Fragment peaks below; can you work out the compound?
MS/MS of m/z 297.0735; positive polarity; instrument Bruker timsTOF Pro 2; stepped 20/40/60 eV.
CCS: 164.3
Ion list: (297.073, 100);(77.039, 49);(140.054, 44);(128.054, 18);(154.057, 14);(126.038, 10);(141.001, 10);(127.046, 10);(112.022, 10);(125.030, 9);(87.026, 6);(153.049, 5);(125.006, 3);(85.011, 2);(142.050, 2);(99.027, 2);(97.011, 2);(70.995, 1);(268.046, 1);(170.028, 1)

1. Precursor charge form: [M+H]+
2. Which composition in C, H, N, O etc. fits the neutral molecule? C13H16N2O2S2
3. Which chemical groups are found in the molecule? sulfonamide; benzene ring; thiazole
4. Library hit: N-[2-(5-ethyl-1,3-thiazol-2-yl)ethyl]benzenesulfonamide
5. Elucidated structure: CCc1cnc(CCNS(=O)(=O)c2ccccc2)s1
